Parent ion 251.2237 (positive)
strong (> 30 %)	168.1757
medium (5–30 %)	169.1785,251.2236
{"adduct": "[M+H]+", "candidate_formulas": "C11H27FN4O (-1.9 ppm), C14H26N4 (+2.7 ppm)", "formula": "C14H26N4", "rdbe": "4", "smiles": "CCC1(CC)CCCN(Cc2ncnn2C)CC1", "instrument": "Bruker timsTOF Pro 2", "collision_energy": "stepped 20/40/60 eV", "ccs": "162.7"}
